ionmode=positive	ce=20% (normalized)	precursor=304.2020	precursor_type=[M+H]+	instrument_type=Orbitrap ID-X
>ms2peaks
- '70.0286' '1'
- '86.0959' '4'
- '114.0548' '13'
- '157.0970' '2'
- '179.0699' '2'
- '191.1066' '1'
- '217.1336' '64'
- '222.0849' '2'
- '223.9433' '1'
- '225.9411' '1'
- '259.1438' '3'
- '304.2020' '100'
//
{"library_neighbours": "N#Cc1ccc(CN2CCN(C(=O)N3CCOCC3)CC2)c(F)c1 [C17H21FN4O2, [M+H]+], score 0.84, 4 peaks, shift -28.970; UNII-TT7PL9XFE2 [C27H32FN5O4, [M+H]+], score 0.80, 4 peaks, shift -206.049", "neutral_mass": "303.1947", "formula": "C17H25N3O2", "fragments": "259.1438 C15H19N2O2+, 217.1336 C13H17N2O+, 114.0548 C5H8NO2+", "rdbe": "7", "name": "(4-(2,4-dimethylphenyl)piperazin-1-yl)(morpholino)methanone", "smiles": "Cc1ccc(N2CCN(C(=O)N3CCOCC3)CC2)c(C)c1"}
